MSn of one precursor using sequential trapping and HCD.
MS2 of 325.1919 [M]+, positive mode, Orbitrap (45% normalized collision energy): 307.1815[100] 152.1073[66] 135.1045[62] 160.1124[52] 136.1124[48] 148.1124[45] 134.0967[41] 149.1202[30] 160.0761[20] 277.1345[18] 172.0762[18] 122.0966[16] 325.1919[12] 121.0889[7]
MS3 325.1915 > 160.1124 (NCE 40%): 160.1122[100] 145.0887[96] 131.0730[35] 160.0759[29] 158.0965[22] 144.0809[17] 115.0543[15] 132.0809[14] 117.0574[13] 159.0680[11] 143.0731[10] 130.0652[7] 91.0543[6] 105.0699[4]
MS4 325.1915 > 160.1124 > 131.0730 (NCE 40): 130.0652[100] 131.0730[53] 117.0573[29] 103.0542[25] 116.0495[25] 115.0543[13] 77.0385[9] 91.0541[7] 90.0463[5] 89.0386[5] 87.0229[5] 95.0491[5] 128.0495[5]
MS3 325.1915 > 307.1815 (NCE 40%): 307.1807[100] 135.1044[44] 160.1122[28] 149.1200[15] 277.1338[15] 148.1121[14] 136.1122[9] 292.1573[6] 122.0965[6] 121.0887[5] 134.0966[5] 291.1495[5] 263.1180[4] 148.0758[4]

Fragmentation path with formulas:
C20H25N2O2+ -(C9H11NO2)-> C11H14N+ -(C2H5)-> C9H9N+
C20H25N2O2+ -(H2O)-> C20H23N2O+
formula: C20H25N2O2+
class: Macroline alkaloids
np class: Alkaloids / Tryptophan alkaloids / Corynanthe type
smiles: CC=C1C[N+]2(C)C3CC1C(CO)C2Cc1c3[nH]c2ccc(O)cc12
name: Spegatrine
main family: Apocynaceae
